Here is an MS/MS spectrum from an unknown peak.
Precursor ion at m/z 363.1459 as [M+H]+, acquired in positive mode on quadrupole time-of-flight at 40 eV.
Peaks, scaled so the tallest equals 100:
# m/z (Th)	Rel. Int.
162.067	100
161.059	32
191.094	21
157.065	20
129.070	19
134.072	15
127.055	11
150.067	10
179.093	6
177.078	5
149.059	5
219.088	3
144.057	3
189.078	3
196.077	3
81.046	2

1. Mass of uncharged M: 362.1379
2. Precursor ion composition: C20H19N4O3+
3. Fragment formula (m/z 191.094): C9H11N4O+
4. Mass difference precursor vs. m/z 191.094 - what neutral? C11H8O2
5. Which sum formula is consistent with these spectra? C20H18N4O3
6. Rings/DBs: 14
7. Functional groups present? amide; benzene ring; furan
8. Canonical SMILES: O=C(COc1ccc2ccccc2c1)NCCc1nnc(-c2ccco2)[nH]1
